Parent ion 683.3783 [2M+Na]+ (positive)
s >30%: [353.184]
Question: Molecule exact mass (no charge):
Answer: 330.1943
Question: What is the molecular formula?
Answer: C19H26N2O3
Question: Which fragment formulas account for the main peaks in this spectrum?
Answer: 353.184 C19H26N2NaO3+
Question: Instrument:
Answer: Bruker timsTOF Pro 2
Question: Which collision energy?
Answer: 40 eV
Question: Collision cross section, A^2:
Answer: 264.7
